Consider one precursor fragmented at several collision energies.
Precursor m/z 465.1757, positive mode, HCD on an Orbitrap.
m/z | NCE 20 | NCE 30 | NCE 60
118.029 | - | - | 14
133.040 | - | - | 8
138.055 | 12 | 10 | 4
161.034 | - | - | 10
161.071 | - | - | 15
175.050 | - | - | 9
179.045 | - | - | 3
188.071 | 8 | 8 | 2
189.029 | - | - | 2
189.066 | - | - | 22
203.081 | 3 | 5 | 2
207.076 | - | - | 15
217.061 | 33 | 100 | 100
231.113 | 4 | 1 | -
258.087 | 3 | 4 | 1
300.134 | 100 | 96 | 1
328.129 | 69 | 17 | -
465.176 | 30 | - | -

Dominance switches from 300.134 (C16H18N3O3+) to 217.061 (C11H9N2O3+) across the collision energy range.
- Ion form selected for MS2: [M+H]+
- Assign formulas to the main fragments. 328.129 C17H18N3O4+; 300.134 C16H18N3O3+; 217.061 C11H9N2O3+; 189.066 C10H9N2O2+; 161.071 C9H9N2O+; 138.055 C7H8NO2+; 118.029 C7H4NO+
- Give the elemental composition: C24H24N4O6
- Give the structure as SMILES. CCn1c(=O)[nH]c2cc(C(=O)N3CCC(C(=O)Nc4ccc5c(c4)OCO5)CC3)ccc2c1=O
